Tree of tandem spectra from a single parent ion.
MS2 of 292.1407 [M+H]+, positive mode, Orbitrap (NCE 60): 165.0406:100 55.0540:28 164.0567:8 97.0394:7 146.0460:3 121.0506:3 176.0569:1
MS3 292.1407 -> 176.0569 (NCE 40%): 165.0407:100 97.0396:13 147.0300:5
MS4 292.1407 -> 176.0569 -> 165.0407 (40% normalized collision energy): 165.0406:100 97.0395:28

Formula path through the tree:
C13H18N5O3+ -(C6H12O2)-> C7H6N5O+
What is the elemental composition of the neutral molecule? C13H17N5O3. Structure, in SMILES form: CCC(CC)(CNC(=O)c1nc2ncccn2n1)C(=O)O.
